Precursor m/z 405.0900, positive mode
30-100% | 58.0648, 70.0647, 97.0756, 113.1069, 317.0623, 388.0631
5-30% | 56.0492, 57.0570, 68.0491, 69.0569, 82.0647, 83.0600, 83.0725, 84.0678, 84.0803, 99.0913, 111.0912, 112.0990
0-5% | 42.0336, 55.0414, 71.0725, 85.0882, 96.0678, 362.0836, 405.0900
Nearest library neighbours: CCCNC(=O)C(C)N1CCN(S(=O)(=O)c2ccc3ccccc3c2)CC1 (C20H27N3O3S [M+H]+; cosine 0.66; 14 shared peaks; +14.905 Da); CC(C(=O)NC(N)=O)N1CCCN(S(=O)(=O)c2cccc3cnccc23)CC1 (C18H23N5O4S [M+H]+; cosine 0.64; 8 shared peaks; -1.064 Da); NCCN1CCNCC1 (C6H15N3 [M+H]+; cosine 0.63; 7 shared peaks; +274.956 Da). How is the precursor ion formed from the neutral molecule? [M+H]+. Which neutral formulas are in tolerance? C12H20ClF2N4O5P (-0.2 ppm), C13H20Cl2F2N4O4 (-0.6 ppm), C14H20N4O6S2 (+0.7 ppm), C16H21ClN2O6S (+4.5 ppm); 123 CHNOPSFCl formulas within 5 ppm. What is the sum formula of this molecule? C14H20N4O6S2. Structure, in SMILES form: COC(=O)c1csc(S(=O)(=O)N2CCN(C(C)C(=O)NC(N)=O)CC2)c1. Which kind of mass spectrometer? Orbitrap ID-X. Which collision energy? merged NCE 15/20/60.
